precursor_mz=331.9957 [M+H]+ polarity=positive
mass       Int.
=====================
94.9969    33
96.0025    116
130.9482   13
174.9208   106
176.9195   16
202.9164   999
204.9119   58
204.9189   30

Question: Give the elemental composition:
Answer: C12H14BrNO3S
Question: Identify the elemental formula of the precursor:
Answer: C12H15BrNO3S+
Question: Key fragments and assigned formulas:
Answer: 202.9164 C6H4BrOS+; 174.9208 C5H4BrS+; 96.0025 C5H4S+
Question: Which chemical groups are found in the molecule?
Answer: carboxylic acid, amide, piperidine, thiophene, aryl bromide
Question: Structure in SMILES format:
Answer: Cc1sc(C(=O)N2CCCCC2C(=O)O)cc1Br
Question: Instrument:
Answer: Bruker timsTOF Pro 2
Question: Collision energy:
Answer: 40 eV
Question: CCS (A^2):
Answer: 160.5
